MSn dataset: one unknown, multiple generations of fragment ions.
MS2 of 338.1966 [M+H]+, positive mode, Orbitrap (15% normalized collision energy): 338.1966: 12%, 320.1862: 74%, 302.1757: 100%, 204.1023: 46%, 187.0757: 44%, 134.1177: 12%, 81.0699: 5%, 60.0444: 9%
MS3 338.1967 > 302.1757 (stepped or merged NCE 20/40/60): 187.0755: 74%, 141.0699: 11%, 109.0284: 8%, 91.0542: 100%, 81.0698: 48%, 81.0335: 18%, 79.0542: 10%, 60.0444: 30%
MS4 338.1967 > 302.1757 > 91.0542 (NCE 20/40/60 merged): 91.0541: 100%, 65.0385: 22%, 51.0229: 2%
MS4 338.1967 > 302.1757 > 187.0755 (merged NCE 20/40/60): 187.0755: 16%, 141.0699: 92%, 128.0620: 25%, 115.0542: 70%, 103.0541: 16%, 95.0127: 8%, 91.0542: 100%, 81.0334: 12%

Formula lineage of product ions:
C18H28NO5+ -(H4O2)-> C18H24NO3+ -(C11H17NO3)-> C7H7+
C18H28NO5+ -(H4O2)-> C18H24NO3+ -(C6H13NO)-> C12H11O2+
Elemental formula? C18H27NO5
Give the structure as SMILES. CC(C)(O)CC(CO)NC(=O)CC(O)CC(=O)Cc1ccccc1
